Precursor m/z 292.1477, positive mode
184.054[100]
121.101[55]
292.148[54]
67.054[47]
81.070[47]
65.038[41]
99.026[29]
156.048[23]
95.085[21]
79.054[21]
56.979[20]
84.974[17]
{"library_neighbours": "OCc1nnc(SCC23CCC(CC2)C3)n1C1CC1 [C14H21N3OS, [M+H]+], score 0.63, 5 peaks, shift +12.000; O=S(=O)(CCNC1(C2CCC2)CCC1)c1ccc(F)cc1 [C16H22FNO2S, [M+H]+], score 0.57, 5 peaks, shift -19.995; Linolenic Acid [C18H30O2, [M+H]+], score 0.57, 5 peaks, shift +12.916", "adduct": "[M+H]+", "formula": "C15H21N3OS", "smiles": "O=C(c1csnn1)N(CCC1CC2CCC1C2)C1CC1", "instrument": "Orbitrap ID-X", "collision_energy": "stepped or merged NCE 15/20/30/60"}
